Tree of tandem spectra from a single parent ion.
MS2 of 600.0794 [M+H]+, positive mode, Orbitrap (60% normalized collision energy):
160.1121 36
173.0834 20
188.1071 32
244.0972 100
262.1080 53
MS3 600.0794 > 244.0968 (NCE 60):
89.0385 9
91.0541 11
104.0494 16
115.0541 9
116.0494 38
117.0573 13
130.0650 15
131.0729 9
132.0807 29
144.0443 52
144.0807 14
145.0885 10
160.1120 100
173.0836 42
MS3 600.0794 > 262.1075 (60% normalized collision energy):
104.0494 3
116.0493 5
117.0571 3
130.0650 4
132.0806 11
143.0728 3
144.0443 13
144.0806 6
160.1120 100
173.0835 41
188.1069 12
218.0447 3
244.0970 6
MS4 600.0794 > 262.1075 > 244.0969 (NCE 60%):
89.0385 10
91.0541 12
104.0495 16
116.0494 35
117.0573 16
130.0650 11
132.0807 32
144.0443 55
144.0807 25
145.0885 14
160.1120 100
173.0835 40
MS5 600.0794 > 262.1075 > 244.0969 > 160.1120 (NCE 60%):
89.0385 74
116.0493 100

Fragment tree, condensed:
C27H27BrN3O6S+ -(C13H13BrN2O3S)-> C14H14NO3+
{"formula": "C27H26BrN3O6S", "smiles": "CCN(CC)c1ccc2cc(C(=O)N3CCN(C(=O)C4=Cc5c(Br)cccc5S4(=O)=O)CC3)c(=O)oc2c1", "name": "STAT3-IN-3"}
